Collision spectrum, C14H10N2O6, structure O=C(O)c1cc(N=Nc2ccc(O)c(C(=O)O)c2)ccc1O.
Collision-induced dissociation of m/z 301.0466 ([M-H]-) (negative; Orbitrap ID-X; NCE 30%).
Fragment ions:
Dominant (30-100%) at m/z 211.0505 [C12H7N2O2-]; 283.0350 [C14H7N2O5-].
Intermediate (5-30%) at m/z 213.0663 [C12H9N2O2-]; 255.0401 [C13H7N2O4-].
Minor (0-5%) at m/z 106.0296 [C6H4NO-]; 173.0603; 183.0445; 239.0453 [C13H7N2O3-]; 301.0455 [C14H9N2O6-].
